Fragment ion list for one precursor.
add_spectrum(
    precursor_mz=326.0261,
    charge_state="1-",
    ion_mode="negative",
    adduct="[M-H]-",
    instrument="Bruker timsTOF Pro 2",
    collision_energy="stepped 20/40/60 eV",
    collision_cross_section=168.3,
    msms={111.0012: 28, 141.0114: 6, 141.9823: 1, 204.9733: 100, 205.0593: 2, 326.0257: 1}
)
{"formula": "C14H14ClNO4S", "smiles": "COc1ccc(S(=O)(=O)Nc2c(C)cccc2O)cc1Cl"}
